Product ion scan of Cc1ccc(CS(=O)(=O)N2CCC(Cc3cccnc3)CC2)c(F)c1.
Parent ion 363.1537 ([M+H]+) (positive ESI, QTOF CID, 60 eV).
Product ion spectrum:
productMz <- c(123.0613, 103.0552, 118.0658, 77.0398, 82.0660, 132.0817, 93.0580, 130.0660, 144.0813, 94.0661, 146.0970, 97.0458, 117.0580)
h <- c(100, 25, 16, 12, 10, 7, 5, 5, 5, 5, 3, 3, 2)
CCS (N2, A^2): 181.2
